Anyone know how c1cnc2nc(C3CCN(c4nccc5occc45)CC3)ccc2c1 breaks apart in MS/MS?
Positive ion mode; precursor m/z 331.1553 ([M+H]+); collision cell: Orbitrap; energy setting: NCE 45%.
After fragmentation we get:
m/z = 132.0680; abundance = 4; assignment = C8H8N2+,
m/z = 147.0551; abundance = 4; assignment = C8H7N2O+,
m/z = 171.0915; abundance = 47; assignment = C11H11N2+,
m/z = 183.0679; abundance = 3; assignment = C12H9NO+,
m/z = 183.0915; abundance = 5; assignment = C12H11N2+,
m/z = 197.1071; abundance = 100; assignment = C13H13N2+,
m/z = 200.0942; abundance = 12; assignment = C12H12N2O+,
m/z = 331.1548; abundance = 27; assignment = C20H19N4O+
